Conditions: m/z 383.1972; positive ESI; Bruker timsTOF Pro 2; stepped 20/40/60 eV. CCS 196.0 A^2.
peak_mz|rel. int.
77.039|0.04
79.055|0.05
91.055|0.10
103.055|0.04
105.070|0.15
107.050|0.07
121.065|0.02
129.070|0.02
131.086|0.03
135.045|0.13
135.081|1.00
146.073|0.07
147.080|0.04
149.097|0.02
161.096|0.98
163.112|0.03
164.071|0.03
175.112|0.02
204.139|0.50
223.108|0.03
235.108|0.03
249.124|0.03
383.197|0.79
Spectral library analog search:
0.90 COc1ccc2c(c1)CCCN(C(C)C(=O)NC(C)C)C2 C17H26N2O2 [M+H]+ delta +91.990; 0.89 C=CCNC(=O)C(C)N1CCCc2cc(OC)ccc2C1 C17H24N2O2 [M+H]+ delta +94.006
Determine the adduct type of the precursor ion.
[M+H]+
Calculate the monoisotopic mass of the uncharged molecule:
382.1893
Possible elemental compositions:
C15H32ClN4O3P (-0.3 ppm), C22H26N2O4 (+1.7 ppm), C21H29F2O2P (+6.8 ppm), C19H30N2O4S (-7.1 ppm), C18H30N4OS2 (+10.0 ppm); 73 CHNOPSFCl formulas within 10 ppm
Top-ranked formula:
C22H26N2O4
Report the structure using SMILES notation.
COc1ccc2c(c1)CCCN(C(C)C(=O)NCc1ccc(C(=O)O)cc1)C2
Name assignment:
4-{[2-(7-methoxy-2,3,4,5-tetrahydro-1H-2-benzazepin-2-yl)propanamido]methyl}benzoic acid
